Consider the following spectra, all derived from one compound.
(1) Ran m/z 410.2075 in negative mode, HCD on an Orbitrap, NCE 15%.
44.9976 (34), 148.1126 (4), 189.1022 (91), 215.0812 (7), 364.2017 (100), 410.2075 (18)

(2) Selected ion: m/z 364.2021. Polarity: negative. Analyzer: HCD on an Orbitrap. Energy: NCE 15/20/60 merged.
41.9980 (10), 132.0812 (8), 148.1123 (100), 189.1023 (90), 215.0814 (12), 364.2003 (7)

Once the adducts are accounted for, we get 365.2093 from 410.2075 as [M+HCOO]-; 365.2094 from 364.2021 as [M-H]-.
- Deduce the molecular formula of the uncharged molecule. C22H27N3O2
- Base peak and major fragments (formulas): from the [M+HCOO]- precursor, 364.2017 C22H26N3O2-, 215.0812 C12H11N2O2-, 189.1022 C11H13N2O-, 148.1126 C10H14N-
- Annotation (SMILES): CC(C)(C)c1ccc(NC(=O)NCC2CC(=O)N(c3ccccc3)C2)cc1
